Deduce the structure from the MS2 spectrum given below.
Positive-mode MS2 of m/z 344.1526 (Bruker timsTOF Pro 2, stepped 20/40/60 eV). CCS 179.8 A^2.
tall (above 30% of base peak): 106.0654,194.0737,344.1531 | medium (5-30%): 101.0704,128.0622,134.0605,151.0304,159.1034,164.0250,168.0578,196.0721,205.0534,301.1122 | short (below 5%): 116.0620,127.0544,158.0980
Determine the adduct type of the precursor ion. [M+H]+. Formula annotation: C19H22ClN3O. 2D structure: CN1CCC(NC(=O)CCc2ccncc2)C1c1ccc(Cl)cc1.
